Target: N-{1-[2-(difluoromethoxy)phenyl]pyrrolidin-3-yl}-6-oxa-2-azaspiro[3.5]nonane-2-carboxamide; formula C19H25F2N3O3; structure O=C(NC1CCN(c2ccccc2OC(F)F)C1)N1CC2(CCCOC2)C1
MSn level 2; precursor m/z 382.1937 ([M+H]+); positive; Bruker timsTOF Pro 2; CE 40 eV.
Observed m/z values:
<peaks>
(128.1077) 13 <C7H14NO+>
(152.0514) 3
(172.0766) 23
(187.0882) 4
(192.0831) 4
(210.0732) 3 <C11H10F2NO+>
(212.0889) 39 <C11H12F2NO+>
(215.0825) 6
(223.1452) 6
(227.0634) 5 <C10H9F2N2O2+>
(235.0883) 100
(255.0945) 91 <C12H13F2N2O2+>
</peaks>
